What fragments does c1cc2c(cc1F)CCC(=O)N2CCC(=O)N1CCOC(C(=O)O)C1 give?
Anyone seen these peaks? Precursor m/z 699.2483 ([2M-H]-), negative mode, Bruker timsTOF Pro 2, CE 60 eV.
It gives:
+ (up to 5%): 130.0502; 140.0707; 241.0985
++ (5 to 30%): 130.0548
+++ (over 30%): 164.0512; 184.0618
CCS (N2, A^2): 243.1
